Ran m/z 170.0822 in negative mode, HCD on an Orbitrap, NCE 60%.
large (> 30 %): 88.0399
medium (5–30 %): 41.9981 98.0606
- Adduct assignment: [M-H]-
- Formulas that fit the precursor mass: C8H13NO3 (-0.4 ppm)
- Neutral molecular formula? C8H13NO3
- State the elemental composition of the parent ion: C8H12NO3-
- Structure, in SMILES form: CC(NC(=O)C1CCC1)C(=O)O
